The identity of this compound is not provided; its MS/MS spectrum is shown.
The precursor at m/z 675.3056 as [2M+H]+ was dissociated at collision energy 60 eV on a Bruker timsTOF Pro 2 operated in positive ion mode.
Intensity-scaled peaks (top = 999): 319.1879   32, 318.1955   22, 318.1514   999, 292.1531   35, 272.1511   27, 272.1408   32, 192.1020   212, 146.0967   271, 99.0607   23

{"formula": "C18H21F2NO3", "smiles": "O=C(C1CCC(F)(F)CC1)N1CCC(C(=O)O)(c2ccccc2)C1"}
